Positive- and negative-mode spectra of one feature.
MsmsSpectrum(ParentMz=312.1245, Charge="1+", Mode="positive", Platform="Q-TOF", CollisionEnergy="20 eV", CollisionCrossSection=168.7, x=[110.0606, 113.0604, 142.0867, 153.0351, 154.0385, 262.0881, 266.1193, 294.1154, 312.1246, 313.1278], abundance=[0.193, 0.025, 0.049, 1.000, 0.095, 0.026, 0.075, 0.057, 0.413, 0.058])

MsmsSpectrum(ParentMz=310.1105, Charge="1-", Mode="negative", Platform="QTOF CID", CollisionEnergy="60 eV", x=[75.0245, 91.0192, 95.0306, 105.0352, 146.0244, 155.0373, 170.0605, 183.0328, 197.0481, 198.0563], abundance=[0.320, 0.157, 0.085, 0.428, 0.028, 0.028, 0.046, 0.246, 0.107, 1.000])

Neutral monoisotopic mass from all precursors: 311.1172 from 312.1245 as [M+H]+; 311.1178 from 310.1105 as [M-H]-.
Anyone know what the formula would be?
C15H18FNO5
Annotate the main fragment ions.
from the [M-H]- precursor, 198.0563 C12H8NO2-; 170.0605 C11H8NO-; 95.0306 C6H4F-; 91.0192 C6H3O-; 75.0245 C6H3-
SMILES:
c1cc(OC)c(F)c(C(=O)N2CCC(COC)(C(=O)O)C2)c1
